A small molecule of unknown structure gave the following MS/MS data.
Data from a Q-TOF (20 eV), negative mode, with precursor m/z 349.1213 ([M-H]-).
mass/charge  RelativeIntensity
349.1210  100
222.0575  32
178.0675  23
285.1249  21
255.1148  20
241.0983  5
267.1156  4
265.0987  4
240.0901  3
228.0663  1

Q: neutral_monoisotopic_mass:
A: 350.1278
Q: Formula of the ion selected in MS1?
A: C17H18FN2O5-
Q: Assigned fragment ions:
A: 285.1249 C16H17N2O3-; 255.1148 C12H16FN2O3-; 241.0983 C14H13N2O2-; 222.0575 C11H9FNO3-; 178.0675 C10H9FNO-
Q: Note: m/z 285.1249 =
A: C16H17N2O3-
Q: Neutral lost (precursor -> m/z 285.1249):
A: CHFO2
Q: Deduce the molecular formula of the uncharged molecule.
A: C17H19FN2O5
Q: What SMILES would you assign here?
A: O=C(O)CC1CN(C(=O)c2cc(N3CCCC3=O)ccc2F)CCO1
